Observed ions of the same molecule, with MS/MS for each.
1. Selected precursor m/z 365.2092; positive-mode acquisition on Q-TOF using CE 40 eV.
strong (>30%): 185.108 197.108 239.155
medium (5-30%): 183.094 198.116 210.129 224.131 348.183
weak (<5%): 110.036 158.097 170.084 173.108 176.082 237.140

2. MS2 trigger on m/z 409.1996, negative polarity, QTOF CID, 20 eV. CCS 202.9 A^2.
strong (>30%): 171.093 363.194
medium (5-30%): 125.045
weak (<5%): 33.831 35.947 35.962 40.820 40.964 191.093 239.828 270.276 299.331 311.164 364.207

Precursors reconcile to 364.2019 from 365.2092 as [M+H]+; 364.2014 from 409.1996 as [M+HCOO]-.
Q: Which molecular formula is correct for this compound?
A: C20H24N6O
Q: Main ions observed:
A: from the [M+H]+ precursor, 239.155 C16H19N2+; 224.131 C15H16N2+; 198.116 C13H14N2+; 197.108 C13H13N2+; 185.108 C12H13N2+
Q: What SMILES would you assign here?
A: Cc1cnc2c(C)cccc2c1N1CCC(n2cnc(C(N)=O)c2N)CC1
Q: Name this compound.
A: 5-amino-1-[1-(3,8-dimethylquinolin-4-yl)piperidin-4-yl]-1H-imidazole-4-carboxamide
